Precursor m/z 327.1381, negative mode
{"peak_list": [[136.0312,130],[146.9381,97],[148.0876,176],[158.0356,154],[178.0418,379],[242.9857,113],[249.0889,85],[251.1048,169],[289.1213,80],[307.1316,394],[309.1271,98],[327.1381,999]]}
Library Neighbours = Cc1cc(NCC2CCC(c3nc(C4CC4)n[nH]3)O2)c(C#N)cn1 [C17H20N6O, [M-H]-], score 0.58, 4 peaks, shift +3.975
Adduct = [M-H]-
Candidate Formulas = C13H26F2N2OS2 (-0.3 ppm), C13H18F2N6O2 (-1.7 ppm), C16H17FN6O (+1.8 ppm), C17H25ClO4 (+3.8 ppm), C16H20N6S (-5.0 ppm); 25 CHNOPSFCl formulas within 5 ppm
Formula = C16H17FN6O
Fragments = 307.1316 C16H15N6O-, 178.0418 C8H5FN3O-, 148.0876 C8H10N3-
Neutral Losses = FH (hydrogen fluoride) to 307.1316
Smiles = Fc1cc(C#N)cnc1NCC1CCC(c2nc(C3CC3)n[nH]2)O1
Instrument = Orbitrap ID-X
Collision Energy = NCE 20
